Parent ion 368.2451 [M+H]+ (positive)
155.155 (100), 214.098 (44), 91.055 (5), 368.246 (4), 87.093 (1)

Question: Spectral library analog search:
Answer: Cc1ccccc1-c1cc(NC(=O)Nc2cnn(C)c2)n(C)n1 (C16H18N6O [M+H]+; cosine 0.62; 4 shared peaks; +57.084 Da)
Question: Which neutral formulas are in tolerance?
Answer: C21H29N5O (+1.7 ppm), C19H34N3O2P (-2.8 ppm), C21H37NS2 (+2.9 ppm), C17H35ClFN3O2 (-6.4 ppm), C18H33N5OS (-7.5 ppm); 23 CHNOPSFCl formulas within 10 ppm
Question: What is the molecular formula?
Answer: C21H29N5O
Question: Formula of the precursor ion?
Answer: C21H30N5O+
Question: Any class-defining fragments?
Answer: 91.055 = benzyl/tropylium
Question: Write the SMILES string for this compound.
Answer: Cc1cc(NC(=O)N2CCN(C3CCCC3)CC2)n(Cc2ccccc2)n1
Question: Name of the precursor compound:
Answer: N-(1-benzyl-3-methyl-1H-pyrazol-5-yl)-4-cyclopentylpiperazine-1-carboxamide
Question: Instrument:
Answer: Bruker timsTOF Pro 2
Question: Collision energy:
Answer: 20 eV
Question: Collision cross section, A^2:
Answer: 186.3
